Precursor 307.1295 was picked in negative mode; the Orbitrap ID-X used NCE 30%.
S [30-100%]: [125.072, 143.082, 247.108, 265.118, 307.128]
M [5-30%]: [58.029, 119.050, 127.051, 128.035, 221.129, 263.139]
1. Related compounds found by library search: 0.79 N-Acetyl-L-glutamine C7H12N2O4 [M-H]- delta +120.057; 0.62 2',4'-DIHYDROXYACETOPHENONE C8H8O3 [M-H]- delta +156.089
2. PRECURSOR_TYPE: [M-H]-
3. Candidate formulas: C15H20N2O5 (-1.4 ppm), C10H20F4N2O4 (+2.8 ppm), C15H23ClF2O2 (+4.3 ppm); 14 CHNOPSFCl formulas within 5 ppm
4. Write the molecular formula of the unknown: C15H20N2O5
5. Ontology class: Benzenoids > Phenols > 1-hydroxy-2-unsubstituted benzenoids
6. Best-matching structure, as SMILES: CC(=O)NC(CCC(=O)O)C(=O)NCCc1ccc(O)cc1
